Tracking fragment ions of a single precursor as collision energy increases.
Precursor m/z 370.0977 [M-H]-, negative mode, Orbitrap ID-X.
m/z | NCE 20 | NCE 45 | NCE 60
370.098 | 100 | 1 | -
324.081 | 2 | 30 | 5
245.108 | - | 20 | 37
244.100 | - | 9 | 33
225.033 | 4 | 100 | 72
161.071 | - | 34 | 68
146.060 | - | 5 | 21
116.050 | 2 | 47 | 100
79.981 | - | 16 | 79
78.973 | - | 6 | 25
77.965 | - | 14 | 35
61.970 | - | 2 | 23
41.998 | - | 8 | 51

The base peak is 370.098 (C17H16N5O3S-) when the collision energy is low and 116.050 (C8H6N-) when it is high.
FORMULA	C17H17N5O3S
SMILES	Cc1cc(S(N)(=O)=O)cc(NC(=O)c2cccc(-n3ccnn3)c2)c1C
